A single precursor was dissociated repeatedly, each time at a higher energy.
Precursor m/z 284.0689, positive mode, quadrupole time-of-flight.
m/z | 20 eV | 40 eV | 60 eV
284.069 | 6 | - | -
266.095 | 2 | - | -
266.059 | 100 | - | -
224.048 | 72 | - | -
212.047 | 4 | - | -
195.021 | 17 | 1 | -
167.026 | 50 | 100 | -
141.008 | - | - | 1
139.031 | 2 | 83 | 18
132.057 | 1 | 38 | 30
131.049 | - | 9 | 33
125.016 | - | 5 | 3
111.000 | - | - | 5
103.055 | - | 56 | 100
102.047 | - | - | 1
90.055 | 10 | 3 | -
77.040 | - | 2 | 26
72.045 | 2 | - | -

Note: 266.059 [C13H13ClNO3+] is the top peak at low CE, replaced by 103.055 [C8H7+] once the energy is high.
How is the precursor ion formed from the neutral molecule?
[M+H]+
Interpreted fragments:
266.059 C13H13ClNO3+; 224.048 C11H11ClNO2+; 195.021 C10H8ClO2+; 167.026 C9H8ClO+; 139.031 C8H8Cl+; 131.049 C9H7O+; 103.055 C8H7+; 90.055 C3H8NO2+
Formula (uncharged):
C13H14ClNO4
Structural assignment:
O=C(O)CCNC(=O)C1COc2ccc(Cl)cc2C1
